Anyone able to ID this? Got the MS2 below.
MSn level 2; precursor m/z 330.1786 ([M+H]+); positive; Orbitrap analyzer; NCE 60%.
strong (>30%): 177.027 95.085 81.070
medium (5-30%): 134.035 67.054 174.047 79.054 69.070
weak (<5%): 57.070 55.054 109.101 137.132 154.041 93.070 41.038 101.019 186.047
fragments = 177.027 C6H4F3N2O+, 134.035 C6H4N3O+, 95.085 C7H11+, 81.070 C6H9+, 67.054 C5H7+
diagnostic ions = 57.070 = butyl cation
formula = C16H22F3N3O
groups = amide; pyrrolidine; pyrazole; trifluoromethyl
smiles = Cn1ncc(C(=O)N2CC3(C)CC2CC(C)(C)C3)c1C(F)(F)F
name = 1,3,3-trimethyl-6-[1-methyl-5-(trifluoromethyl)-1H-pyrazole-4-carbonyl]-6-azabicyclo[3.2.1]octane
